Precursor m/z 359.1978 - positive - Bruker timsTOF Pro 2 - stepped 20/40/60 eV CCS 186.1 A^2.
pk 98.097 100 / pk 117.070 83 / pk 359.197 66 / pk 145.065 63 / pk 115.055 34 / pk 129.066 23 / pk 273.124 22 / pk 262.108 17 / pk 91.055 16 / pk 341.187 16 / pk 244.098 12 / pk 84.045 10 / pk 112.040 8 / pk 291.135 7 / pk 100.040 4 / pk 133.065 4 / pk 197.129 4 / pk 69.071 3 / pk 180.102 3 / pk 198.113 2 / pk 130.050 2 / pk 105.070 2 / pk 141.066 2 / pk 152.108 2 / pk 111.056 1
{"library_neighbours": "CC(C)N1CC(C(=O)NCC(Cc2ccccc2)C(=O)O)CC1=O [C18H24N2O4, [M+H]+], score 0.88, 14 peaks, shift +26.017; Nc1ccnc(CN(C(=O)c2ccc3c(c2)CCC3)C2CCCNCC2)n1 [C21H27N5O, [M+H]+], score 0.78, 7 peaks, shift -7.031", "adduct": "[M+H]+", "neutral_mass": "358.1893", "candidate_formulas": "C21H22N6 (-0.2 ppm), C18H31FN2S2 (-2.1 ppm), C12H28ClFN6O3 (+2.7 ppm), C20H26N2O4 (+3.5 ppm), C10H28Cl2N10 (+8.3 ppm); 54 CHNOPSFCl formulas within 10 ppm", "formula": "C20H26N2O4", "precursor_ion": "C20H27N2O4+", "smiles": "O=C(O)C(CNC(=O)C1CC(=O)N(C2CCCC2)C1)Cc1ccccc1", "name": "2-benzyl-3-[(1-cyclopentyl-5-oxopyrrolidin-3-yl)formamido]propanoic acid"}
